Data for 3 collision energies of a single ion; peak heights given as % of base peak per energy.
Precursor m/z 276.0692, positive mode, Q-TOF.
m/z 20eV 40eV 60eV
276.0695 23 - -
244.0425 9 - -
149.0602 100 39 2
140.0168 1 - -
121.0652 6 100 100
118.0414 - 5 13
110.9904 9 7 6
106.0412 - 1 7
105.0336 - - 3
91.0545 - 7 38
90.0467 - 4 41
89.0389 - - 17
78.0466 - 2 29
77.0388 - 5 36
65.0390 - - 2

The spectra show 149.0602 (C9H9O2+) as the strongest signal at low energy, with 121.0652 (C8H9O+) taking its place at high energy.
Question: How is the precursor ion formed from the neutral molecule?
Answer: [M+H]+
Question: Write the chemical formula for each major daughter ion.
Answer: 149.0602 C9H9O2+; 121.0652 C8H9O+; 118.0414 C8H6O+; 91.0545 C7H7+; 90.0467 C7H6+; 89.0389 C7H5+; 78.0466 C6H6+; 77.0388 C6H5+
Question: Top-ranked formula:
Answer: C14H13NO3S
Question: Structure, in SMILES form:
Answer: COC(=O)c1ccc(CNC(=O)c2ccsc2)cc1
